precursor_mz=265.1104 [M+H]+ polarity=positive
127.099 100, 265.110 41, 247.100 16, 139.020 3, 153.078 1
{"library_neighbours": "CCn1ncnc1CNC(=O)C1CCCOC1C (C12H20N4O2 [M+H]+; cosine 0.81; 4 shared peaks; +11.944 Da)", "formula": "C12H13FN4O2", "fragments": "247.100 C12H12FN4O+; 139.020 C7H4FO2+; 127.099 C5H11N4+", "smiles": "CC(C)c1nnc(NC(=O)c2cc(F)ccc2O)[nH]1", "name": "5-fluoro-2-hydroxy-N-[5-(propan-2-yl)-4H-1,2,4-triazol-3-yl]benzamide", "instrument": "Bruker timsTOF Pro 2", "collision_energy": "20 eV", "ccs": "160.8"}
